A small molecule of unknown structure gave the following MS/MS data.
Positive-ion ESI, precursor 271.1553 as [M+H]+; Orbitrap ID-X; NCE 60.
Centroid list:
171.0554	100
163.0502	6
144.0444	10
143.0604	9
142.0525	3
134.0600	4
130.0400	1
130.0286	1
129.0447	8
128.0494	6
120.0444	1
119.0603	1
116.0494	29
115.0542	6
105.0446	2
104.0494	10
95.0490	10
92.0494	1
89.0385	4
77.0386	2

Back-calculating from [M+H]+, 271.1553 - 1.0073 yields a neutral mass of 270.1480 Da.
Neutral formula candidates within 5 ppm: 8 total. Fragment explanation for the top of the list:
C15H18N4O -0.1 ppm, 97%
C7H20ClFN8 -1.2 ppm, 52%
C12H19FN4O2 -4.4 ppm, 17%
C15H18N4O accounts for m/z 95.0490 as C6H7O+, something the runner-up C7H20ClFN8 cannot do.
The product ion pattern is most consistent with C15H18N4O (mass error -0.1 ppm, RDBE 9).
Explaining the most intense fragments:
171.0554 C10H7N2O+, loss of C5H12N2
143.0604 C9H7N2+, loss of C6H12N2O
128.0494 C9H6N+, loss of C6H13N3O
95.0490 C6H7O+, loss of C9H12N4
Solution: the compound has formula C15H18N4O and SMILES CC1CN(C(=O)c2cnn(-c3ccccc3)c2)CCN1.
